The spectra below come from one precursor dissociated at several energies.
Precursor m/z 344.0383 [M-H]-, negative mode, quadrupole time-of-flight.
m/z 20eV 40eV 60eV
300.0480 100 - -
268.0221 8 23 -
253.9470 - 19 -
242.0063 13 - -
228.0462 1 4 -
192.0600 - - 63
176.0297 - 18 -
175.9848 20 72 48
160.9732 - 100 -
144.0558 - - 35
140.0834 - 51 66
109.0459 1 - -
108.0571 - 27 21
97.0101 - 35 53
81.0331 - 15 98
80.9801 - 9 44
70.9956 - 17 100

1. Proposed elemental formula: C12H15N3O5S2
2. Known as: 5-{[1-(2-methoxyethyl)-1H-pyrazol-3-yl]sulfamoyl}-3-methylthiophene-2-carboxylic acid
3. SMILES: COCCn1ccc(NS(=O)(=O)c2cc(C)c(C(=O)O)s2)n1
